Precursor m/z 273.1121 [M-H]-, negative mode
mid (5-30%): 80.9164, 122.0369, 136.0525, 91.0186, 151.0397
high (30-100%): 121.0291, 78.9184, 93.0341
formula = C16H18O4
rdbe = 8
class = Stilbenes
np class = Shikimates and Phenylpropanoids / Stilbenoids / Monomeric stilbenes
smiles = COc1cc(O)cc(CCc2ccc(OC)c(O)c2)c1
name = Gigantol
main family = Orchidaceae
instrument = Orbitrap ID-X
collision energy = NCE 60
